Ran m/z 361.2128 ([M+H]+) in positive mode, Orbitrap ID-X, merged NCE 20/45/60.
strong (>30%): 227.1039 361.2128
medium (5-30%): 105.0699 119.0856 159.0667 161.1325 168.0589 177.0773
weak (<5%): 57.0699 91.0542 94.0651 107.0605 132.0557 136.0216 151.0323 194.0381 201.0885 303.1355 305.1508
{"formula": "C21H24N6", "smiles": "n1c(C(C)c2ccc(CC(C)C)cc2)nc2nccc(-c3ccnn3C)n12"}
